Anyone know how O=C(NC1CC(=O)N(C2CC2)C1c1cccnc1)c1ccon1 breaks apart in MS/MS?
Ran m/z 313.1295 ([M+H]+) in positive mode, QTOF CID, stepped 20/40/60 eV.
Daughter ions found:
80.050:7[C5H6N+] 91.055:15 92.050:11[C6H6N+] 96.008:12[C4H2NO2+] 116.050:7[C8H6N+] 117.058:25[C8H7N+] 118.065:36[C8H8N+] 119.063:10 120.045:14[C7H6NO+] 131.061:10[C8H7N2+] 144.068:9[C9H8N2+] 145.076:16[C9H9N2+] 159.056:26[C9H7N2O+] 161.071:9[C9H9N2O+] 173.108:43[C11H13N2+] 187.050:11[C10H7N2O2+] 201.103:65[C12H13N2O+] 228.077:5[C12H10N3O2+] 256.072:22[C13H10N3O3+] 313.130:100[C16H17N4O3+]
CCS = 177.5
